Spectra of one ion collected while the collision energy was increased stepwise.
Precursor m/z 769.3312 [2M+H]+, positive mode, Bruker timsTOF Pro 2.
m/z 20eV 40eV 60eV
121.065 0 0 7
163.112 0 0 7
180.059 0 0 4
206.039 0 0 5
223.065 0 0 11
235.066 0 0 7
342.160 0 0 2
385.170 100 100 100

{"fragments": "223.065 C9H11N4OS+", "formula": "C20H24N4O2S", "smiles": "CCCOc1ccc(CNC(=O)c2sc(-c3cnn(C)c3)nc2C)c(C)c1"}
